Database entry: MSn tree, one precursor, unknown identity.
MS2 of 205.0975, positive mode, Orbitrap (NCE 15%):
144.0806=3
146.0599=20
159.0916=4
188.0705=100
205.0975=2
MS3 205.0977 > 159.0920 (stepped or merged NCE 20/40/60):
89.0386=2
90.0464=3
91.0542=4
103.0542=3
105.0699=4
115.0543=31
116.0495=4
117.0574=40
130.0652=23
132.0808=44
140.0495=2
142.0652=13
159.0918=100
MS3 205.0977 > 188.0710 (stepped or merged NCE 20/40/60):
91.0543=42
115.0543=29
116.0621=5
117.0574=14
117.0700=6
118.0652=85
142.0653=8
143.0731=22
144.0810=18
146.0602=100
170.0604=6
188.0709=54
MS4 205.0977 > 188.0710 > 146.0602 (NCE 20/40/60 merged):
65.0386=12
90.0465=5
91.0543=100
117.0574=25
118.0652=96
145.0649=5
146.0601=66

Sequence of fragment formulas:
C11H13N2O2+ -(CH2O2)-> C10H11N2+
C11H13N2O2+ -(H3N)-> C11H10NO2+ -(C2H2O)-> C9H8NO+
Precursor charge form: [M+H]+. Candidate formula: C11H12N2O2. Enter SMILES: NC(Cc1c[nH]c2ccccc12)C(=O)O. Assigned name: L-tryptophan.
